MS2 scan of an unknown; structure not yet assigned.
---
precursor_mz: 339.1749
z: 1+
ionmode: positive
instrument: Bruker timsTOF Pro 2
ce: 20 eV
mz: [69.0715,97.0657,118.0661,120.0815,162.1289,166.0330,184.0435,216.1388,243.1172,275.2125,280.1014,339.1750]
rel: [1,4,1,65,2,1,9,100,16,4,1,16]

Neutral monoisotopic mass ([M+H]+): 339.1749 - 1.0073 = 338.1676 Da
41 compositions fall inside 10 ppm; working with C17H26N2O3S (+3.6 ppm; RDBE 6).
Key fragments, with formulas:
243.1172 C11H19N2O2S+, loss of C6H8O
216.1388 C14H18NO+, loss of C3H9NO2S
184.0435 C8H10NO2S+, loss of C9H17NO
120.0815 C8H10N+, loss of C9H17NO3S
97.0657 C6H9O+, loss of C11H18N2O2S
Portions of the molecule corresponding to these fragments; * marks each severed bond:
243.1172 *NCc1ccccc1CS(=O)(=O)NC(C)C
216.1388 *Cc1ccccc1CNC(=O)C1CCCC1
120.0815 *Cc1ccccc1CN*
97.0657 *C(=O)C1CCCC1
Formula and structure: C17H26N2O3S; CC(C)NS(=O)(=O)Cc1ccccc1CNC(=O)C1CCCC1
